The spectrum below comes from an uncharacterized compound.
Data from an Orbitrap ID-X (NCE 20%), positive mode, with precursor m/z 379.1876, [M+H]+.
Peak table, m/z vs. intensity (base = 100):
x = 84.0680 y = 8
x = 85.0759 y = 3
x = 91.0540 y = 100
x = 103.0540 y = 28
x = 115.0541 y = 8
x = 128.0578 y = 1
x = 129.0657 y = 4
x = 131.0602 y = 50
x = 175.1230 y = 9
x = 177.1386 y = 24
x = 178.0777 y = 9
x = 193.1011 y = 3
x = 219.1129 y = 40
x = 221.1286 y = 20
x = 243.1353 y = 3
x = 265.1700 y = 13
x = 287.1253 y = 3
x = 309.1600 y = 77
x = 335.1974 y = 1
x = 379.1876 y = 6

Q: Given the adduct [M+H]+, what is the neutral mass? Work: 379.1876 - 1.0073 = 378.1803 Da.
Within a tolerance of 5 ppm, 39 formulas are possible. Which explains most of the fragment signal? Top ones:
C20H22N6O2 -0.3 ppm, 100%
C11H24FN10O2P -0.6 ppm, 100%
C15H25F3N6S -2.7 ppm, 82%
C17H23FN6O3 -3.3 ppm, 100%
C18H27N4O3P -4.6 ppm, 98%
Fragment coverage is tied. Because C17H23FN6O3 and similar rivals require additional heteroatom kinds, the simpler C20H22N6O2 is chosen (-0.3 ppm; RDBE 13).
Here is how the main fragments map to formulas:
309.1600 C19H21N2O2+, loss of CH2N4
219.1129 C12H15N2O2+, loss of C8H8N4
177.1386 C11H17N2+, loss of C9H6N4O2
103.0540 C8H7+, loss of C12H16N6O2
91.0540 C7H7+, loss of C13H16N6O2; benzyl/tropylium
Substructures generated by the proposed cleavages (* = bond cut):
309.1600 *C(c1ccccc1)N1CCN(C(=O)OCc2ccccc2)CC1
219.1129 *N1CCN(C(=O)OCc2ccccc2)CC1
177.1386 *C(c1ccccc1)N1CCN(*)CC1
91.0540 *Cc1ccccc1
These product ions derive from O=C(OCc1ccccc1)N1CCN(C(c2ccccc2)c2nn[nH]n2)CC1, molecular formula C20H22N6O2.
